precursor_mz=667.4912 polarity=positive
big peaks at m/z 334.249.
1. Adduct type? [2M+H]+
2. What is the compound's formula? C19H31N3O2
3. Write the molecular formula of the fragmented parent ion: C38H63N6O4+
4. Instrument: Bruker timsTOF Pro 2
5. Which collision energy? 20 eV
6. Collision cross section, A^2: 260.4
